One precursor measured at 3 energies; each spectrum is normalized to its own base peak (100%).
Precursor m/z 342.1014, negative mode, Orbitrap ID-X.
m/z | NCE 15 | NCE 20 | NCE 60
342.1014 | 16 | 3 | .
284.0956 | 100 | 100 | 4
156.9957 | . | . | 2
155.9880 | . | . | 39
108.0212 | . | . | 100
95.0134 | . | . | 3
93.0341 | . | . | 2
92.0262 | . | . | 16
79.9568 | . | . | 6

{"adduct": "[M-H]-", "fragments": "284.0956 C13H18NO4S-, 155.9880 C6H4O3S-, 92.0262 C6H4O-", "formula": "C15H21NO6S", "smiles": "CN(CC1CCOCC1)S(=O)(=O)c1ccc(OCC(=O)O)cc1"}
